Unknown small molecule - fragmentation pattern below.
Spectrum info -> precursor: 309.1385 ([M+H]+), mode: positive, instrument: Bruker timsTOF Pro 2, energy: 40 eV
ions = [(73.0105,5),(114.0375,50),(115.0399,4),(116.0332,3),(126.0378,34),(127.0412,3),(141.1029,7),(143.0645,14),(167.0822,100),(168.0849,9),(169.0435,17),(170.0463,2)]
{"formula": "C14H20N4O2S", "rdbe": "7", "groups": "urea, thiazole", "smiles": "Cc1cnc(CCNC(=O)Nc2cc(C(C)(C)C)on2)s1", "name": "1-(5-tert-butyl-1,2-oxazol-3-yl)-3-[2-(5-methyl-1,3-thiazol-2-yl)ethyl]urea"}
